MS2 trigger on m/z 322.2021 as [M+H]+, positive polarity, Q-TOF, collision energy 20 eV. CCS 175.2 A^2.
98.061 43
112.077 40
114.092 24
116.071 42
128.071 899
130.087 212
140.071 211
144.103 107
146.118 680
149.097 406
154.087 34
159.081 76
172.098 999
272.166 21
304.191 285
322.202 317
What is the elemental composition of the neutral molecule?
C18H27NO4
Composition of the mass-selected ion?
C18H28NO4+
Exercise: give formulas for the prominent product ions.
304.191 C18H26NO3+, 172.098 C8H14NO3+, 149.097 C10H13O+, 146.118 C7H16NO2+, 144.103 C7H14NO2+, 140.071 C7H10NO2+, 130.087 C6H12NO2+, 128.071 C6H10NO2+
Which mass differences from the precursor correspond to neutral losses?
H2O (water) to 304.191
Compound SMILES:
COCC1CN(C(=O)C(C)(O)C(C)c2ccccc2)CC(C)O1
